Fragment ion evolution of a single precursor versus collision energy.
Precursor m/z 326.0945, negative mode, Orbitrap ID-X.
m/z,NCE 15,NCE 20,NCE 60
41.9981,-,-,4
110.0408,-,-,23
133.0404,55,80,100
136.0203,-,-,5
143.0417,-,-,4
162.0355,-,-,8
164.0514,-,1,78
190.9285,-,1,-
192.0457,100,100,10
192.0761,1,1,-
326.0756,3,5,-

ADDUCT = [M-H]-
FORMULA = C17H14FN3O3
SMILES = O=C(CCC(=O)Nc1noc2ccccc12)Nc1ccc(F)cc1
